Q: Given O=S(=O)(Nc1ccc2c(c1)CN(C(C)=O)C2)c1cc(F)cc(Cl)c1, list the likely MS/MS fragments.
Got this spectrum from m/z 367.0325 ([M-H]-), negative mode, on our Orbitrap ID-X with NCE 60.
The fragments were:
[
41.0029	4
41.9982	6
128.9913	10
131.0610	11
133.0768	27
144.9859	12
174.0798	11
175.0875	100
192.9528	6
223.0678	12
247.0880	8
259.0444	14
261.0608	8
303.0706	5
323.0072	8
]
